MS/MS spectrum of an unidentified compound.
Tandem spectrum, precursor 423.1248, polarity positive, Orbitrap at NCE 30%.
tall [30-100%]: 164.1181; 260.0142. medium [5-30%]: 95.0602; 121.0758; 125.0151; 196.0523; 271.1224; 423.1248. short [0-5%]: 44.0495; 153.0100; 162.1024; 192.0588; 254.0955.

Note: [M+H]+ assumed; M = 423.1248 - 1.0073 = 422.1175 Da.
formula_candidates=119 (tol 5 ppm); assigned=C19H23ClN4O3S; error=-1.0 ppm; rdbe=10
Major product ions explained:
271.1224 C11H19N4O2S+, loss of C8H5ClO
260.0142 C10H11ClNO3S+, loss of C9H13N3
196.0523 C10H11ClNO+, loss of C9H13N3O2S
164.1181 C9H14N3+, loss of C10H10ClNO3S
125.0151 C7H6Cl+, loss of C12H18N4O3S; chlorobenzyl
121.0758 C7H9N2+, loss of C12H15ClN2O3S
95.0602 C5H7N2+, loss of C14H17ClN2O3S
Candidate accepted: O=C(Cc1ccccc1Cl)NCCS(=O)(=O)N1CCN(c2ccccn2)CC1, C19H23ClN4O3S.
